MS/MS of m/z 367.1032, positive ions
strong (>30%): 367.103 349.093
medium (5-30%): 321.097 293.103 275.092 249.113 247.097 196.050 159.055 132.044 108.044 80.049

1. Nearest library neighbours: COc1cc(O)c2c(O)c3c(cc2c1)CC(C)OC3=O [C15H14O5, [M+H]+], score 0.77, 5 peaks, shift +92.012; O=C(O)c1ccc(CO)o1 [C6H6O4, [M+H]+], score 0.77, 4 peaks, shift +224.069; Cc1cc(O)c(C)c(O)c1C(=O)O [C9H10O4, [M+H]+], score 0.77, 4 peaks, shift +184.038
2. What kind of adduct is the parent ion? [M+H]+
3. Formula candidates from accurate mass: C10H24ClN2O8P (+0.1 ppm), C10H15F5N4O5 (-0.9 ppm), C18H14N4O5 (-1.4 ppm), C14H10F4N8 (-1.5 ppm), C17H22Cl2F2O2 (-1.6 ppm); 68 CHNOPSFCl formulas within 5 ppm
4. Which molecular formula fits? C18H14N4O5
5. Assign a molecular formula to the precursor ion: C18H15N4O5+
6. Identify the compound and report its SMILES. O=C(O)c1ccc(Nc2nccc(Nc3ccc(O)c(C(=O)O)c3)n2)cc1
7. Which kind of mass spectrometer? Orbitrap ID-X
8. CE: merged NCE 20/30/60
